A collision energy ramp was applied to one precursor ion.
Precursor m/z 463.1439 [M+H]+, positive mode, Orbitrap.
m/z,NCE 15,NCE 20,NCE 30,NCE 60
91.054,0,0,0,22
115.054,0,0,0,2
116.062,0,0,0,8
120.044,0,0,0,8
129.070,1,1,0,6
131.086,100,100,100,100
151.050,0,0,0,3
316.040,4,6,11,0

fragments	131.086 C10H11+; 91.054 C7H7+
formula	C24H22N4O4S
smiles	O=C(NCc1ccc2c(c1)CCC2)c1ccc(NS(=O)(=O)c2ccc3[nH]c(=O)[nH]c3c2)cc1
